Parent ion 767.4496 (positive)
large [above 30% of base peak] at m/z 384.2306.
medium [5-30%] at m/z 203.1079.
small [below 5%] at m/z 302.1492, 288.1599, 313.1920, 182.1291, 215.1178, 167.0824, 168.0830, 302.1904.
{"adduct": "[2M+H]+", "formula": "C22H29N3O3", "groups": "amide, benzene ring, morpholine, pyrazole", "smiles": "CCn1cc(C2CN(C(=O)c3ccc(OC4CCCCC4)cc3)CCO2)cn1", "name": "4-[4-(cyclohexyloxy)benzoyl]-2-(1-ethyl-1H-pyrazol-4-yl)morpholine", "instrument": "Bruker timsTOF Pro 2", "collision_energy": "40 eV", "ccs": "290.8"}
